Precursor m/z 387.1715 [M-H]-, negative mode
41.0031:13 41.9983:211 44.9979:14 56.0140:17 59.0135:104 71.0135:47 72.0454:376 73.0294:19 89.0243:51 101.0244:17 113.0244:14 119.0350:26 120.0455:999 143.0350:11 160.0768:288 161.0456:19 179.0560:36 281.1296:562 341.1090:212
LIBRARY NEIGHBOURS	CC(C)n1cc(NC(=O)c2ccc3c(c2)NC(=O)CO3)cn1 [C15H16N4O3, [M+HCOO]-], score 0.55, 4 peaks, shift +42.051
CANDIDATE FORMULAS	C24H24N2O3 (+0.2 ppm), C13H29FN4O6S (-1.0 ppm), C18H29ClF4O2 (-1.1 ppm), C10H29N8O4PS (+4.6 ppm), C18H35Cl2FOS (+4.7 ppm); 48 CHNOPSFCl formulas within 5 ppm
FORMULA	C24H24N2O3
GROUPS	amide; phenol; benzene ring
SMILES	CN(Cc1ccc(O)cc1)C(=O)CC(NC(=O)c1ccccc1)c1ccccc1
INSTRUMENT	Orbitrap ID-X, MSn scans merged into one pseudo-MS2
COLLISION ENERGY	NCE 15/20/40/60 merged
